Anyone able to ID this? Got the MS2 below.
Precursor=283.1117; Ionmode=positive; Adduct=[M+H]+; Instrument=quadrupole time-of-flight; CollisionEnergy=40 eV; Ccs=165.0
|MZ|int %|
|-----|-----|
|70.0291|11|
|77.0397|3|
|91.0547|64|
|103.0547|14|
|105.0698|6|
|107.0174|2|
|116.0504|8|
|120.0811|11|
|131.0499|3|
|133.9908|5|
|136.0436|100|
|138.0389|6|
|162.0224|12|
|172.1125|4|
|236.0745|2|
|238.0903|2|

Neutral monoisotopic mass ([M+H]+): 283.1117 - 1.0073 = 282.1044 Da
Of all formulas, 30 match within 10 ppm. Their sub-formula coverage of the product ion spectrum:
C13H16ClFN4 -1.2 ppm, 92%
C11H12F2N6O +1.3 ppm, 96%
C13H18N2O3S +2.2 ppm, 100%
C7H19N6O2PS +5.8 ppm, 92%
C11H12F2N6O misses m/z 133.9908; C13H18N2O3S gets it as C3H4NO3S+.
Note: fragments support C13H18N2O3S best. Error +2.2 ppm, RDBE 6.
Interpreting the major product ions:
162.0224 C5H8NO3S+, loss of C8H11N
136.0436 C4H10NO2S+, loss of C9H9NO
120.0811 C8H10N+, loss of C5H9NO3S
103.0547 C8H7+, loss of C5H12N2O3S
91.0547 C7H7+, loss of C6H12N2O3S; benzyl/tropylium
Matched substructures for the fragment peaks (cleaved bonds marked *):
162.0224 *C(=O)N1CCS(=O)(=O)CC1
136.0436 *N1CCS(=O)(=O)CC1
120.0811 *C(CN)c1ccccc1
103.0547 *CC(*)c1ccccc1
Output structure NCC(C(=O)N1CCS(=O)(=O)CC1)c1ccccc1, formula C13H18N2O3S.
